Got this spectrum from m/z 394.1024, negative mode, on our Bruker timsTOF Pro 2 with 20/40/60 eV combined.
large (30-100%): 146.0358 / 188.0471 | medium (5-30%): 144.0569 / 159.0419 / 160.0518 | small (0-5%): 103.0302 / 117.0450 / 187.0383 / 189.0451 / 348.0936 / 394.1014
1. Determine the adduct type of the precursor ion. [M+HCOO]-
2. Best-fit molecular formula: C17H14F3N3O2
3. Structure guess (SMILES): O=c1c2ccncc2ncn1CC(O)Cc1ccc(C(F)(F)F)cc1
